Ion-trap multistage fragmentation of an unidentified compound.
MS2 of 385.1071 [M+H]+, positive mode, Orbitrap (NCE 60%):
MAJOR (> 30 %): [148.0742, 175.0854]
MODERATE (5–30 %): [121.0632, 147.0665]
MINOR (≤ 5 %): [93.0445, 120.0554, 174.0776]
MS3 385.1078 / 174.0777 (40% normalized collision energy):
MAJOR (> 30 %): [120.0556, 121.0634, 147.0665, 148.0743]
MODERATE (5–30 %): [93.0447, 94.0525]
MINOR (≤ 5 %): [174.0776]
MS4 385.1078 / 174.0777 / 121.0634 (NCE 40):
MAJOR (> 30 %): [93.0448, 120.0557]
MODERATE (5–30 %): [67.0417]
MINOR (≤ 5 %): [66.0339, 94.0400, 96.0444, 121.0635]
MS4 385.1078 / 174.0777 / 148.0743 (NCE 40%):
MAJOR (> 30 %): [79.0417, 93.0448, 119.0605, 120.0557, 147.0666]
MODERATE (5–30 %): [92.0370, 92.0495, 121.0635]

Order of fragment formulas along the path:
C17H17N6O3S+, minus C9H9NO3S gives C8H8N5+, minus CN gives C7H8N4+
Q: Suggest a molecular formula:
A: C17H16N6O3S
Q: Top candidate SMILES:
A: Cn1cnnc1-c1cncc(NS(=O)(=O)c2ccc3c(c2)CCC(=O)N3)c1
